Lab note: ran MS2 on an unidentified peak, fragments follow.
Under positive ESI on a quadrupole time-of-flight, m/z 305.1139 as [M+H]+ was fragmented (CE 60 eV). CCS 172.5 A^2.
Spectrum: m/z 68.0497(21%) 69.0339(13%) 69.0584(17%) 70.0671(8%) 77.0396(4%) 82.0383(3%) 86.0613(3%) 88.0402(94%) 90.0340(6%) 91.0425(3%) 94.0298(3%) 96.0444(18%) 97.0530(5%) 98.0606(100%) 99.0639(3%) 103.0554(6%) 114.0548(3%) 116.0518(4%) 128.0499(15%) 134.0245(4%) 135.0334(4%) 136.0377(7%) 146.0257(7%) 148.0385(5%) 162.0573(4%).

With [M+H]+ as the ion type, we get M = 305.1139 - 1.0073 = 304.1066.
Tolerance 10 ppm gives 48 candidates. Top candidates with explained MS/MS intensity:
C15H16N2O5 +2.3 ppm, 97%
C13H13FN6O2 -5.8 ppm, 96%
C14H17N4O2P -7.5 ppm, 96%
Record: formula C15H16N2O5; mass accuracy +2.3 ppm; RDBE 9; chosen by fragment support.
My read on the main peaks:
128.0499 C9H6N+, loss of C6H11NO5
98.0606 C5H8NO+, loss of C10H9NO4
96.0444 C5H6NO+, loss of C10H11NO4
88.0402 C3H6NO2+, loss of C12H11NO3
69.0584 C4H7N+, loss of C11H10NO5
69.0339 C4H5O+, loss of C11H12N2O4
68.0497 C4H6N+, loss of C11H11NO5
Interpreted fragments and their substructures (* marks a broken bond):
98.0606 *CN1CCC(*)C1=O
96.0444 *CN1CCC(*)C1=O
88.0402 *CN(*)CC(=O)O
The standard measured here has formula C15H16N2O5 and structure c1(OCC)cc(C#N)ccc1OC1CCN(CC(=O)O)C1=O.
